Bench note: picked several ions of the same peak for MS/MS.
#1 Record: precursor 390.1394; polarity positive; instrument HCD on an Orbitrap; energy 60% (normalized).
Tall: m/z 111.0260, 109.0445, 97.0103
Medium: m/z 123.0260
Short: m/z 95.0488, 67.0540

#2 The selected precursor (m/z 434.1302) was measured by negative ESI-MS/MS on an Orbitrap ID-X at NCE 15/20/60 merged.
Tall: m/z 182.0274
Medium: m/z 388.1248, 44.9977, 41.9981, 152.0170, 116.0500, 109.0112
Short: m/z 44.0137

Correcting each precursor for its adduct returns 389.1321 from 390.1394 as [M+H]+; 389.1320 from 434.1302 as [M+HCOO]-.
Formula: C18H20FN5O2S
Fragments: from the [M+HCOO]- precursor, 388.1248 C18H19FN5O2S-, 182.0274 C8H8NO2S-, 152.0170 C7H6NOS-, 109.0112 C6H5S-, 41.9981 CNO-
Smiles: C(CO)C(NC(=O)Nc1nnn(Cc2ccccc2F)c1C)c1cccs1
